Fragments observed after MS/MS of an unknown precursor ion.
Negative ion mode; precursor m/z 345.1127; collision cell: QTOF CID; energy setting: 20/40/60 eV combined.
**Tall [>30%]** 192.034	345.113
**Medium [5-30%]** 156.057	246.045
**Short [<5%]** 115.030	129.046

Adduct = [M-H]-
Formula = C17H19ClN4O2
Smiles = c1(Cl)cc(NC(=O)CCNC(=O)C2CC2C)ccc1-n1ccnc1
